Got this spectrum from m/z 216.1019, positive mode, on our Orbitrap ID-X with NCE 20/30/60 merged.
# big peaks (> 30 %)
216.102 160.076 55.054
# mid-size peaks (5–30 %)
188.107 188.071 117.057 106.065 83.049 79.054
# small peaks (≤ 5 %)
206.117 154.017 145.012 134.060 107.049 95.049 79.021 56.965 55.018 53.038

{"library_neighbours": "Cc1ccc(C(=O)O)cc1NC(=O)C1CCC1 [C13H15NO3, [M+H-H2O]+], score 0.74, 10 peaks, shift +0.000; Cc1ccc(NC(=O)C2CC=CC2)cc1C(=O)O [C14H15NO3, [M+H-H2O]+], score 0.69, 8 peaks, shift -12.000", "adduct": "[M+H-H2O]+", "neutral_mass": "233.1052", "formula": "C13H15NO3", "fragments": "188.107 C12H14NO+; 188.071 C11H10NO2+; 160.076 C10H10NO+; 117.057 C8H7N+; 106.065 C7H8N+; 83.049 C5H7O+; 79.054 C6H7+; 55.054 C4H7+", "neutral_losses": "CO (carbon monoxide) to 188.107, C2H4 (ethylene) to 188.071", "rdbe": "7", "smiles": "c1(NC(=O)C2CCC2)ccc(C)c(C(=O)O)c1"}
